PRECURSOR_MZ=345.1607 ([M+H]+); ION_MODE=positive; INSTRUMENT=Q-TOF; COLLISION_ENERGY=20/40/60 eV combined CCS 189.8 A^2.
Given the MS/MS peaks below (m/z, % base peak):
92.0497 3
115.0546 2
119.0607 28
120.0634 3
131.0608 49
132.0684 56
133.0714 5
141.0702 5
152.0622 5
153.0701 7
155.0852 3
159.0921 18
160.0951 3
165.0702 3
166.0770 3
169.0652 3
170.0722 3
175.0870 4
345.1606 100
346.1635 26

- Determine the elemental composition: C22H20N2O2
- Annotated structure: OC(COc1ccc(-c2ccccc2)cc1)Cn1cnc2ccccc21
- Common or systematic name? 1-(1H-1,3-benzodiazol-1-yl)-3-{[1,1'-biphenyl]-4-yloxy}propan-2-ol
